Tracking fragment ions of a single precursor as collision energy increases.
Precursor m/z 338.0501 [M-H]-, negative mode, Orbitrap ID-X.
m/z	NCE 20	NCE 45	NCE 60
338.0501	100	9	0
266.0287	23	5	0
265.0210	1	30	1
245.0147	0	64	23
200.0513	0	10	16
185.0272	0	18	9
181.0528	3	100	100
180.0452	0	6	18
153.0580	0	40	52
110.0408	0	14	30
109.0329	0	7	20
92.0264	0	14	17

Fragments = 266.0287 C12H9FNO3S-, 265.0210 C12H8FNO3S-, 245.0147 C12H7NO3S-, 185.0272 C8H9O3S-, 110.0408 C6H5FN-, 92.0264 C6H4O-
Formula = C15H14FNO5S
Smiles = CCOc1cccc(S(=O)(=O)Nc2ccc(C(=O)O)cc2F)c1
